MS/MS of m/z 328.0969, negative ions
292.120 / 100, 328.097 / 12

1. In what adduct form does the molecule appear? [M+Cl]-
2. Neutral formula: C16H15N5O
3. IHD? 12
4. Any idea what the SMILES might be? n1ccn(-c2ccc(CNC(=O)c3cccnc3)cn2)c1C
5. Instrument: Orbitrap ID-X
6. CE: NCE 15%
